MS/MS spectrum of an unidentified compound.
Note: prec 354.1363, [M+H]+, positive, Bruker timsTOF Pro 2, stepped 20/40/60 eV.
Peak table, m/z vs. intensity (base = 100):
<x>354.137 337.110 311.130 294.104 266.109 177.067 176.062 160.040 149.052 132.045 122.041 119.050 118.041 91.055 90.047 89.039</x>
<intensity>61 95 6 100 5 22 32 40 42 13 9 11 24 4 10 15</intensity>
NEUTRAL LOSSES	H3N (ammonia) to 337.110
FORMULA	C18H16FN5O2
SMILES	NC(=O)NCc1ccc(C(=O)Nc2c[nH]nc2-c2ccccc2F)cc1
